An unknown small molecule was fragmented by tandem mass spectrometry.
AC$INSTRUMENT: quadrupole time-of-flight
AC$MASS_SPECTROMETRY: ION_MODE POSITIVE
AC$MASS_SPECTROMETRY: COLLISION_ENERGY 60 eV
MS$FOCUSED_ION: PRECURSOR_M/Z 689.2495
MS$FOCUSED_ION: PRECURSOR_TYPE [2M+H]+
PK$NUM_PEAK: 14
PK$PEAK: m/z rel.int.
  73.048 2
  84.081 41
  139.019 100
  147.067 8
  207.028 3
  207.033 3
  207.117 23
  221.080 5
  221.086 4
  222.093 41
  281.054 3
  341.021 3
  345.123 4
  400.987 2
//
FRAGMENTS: 139.019 C7H4FO2+; 84.081 C5H10N+
DIAGNOSTIC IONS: 84.081 = tetrahydropyridinium (piperidine type)
FORMULA: C15H21FN2O4S
RDBE: 6
GROUPS: amide; phenol; sulfonamide; benzene ring; piperidine; aryl fluoride
SMILES: CCS(=O)(=O)N(C)C1CCN(C(=O)c2ccc(O)cc2F)CC1
